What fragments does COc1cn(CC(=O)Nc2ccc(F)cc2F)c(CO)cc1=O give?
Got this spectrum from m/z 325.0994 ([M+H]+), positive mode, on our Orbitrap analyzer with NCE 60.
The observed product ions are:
127.0352[14], 137.0471[5], 138.0548[100], 140.0341[6], 142.0463[67], 154.0498[8], 156.0655[10], 168.0656[6]
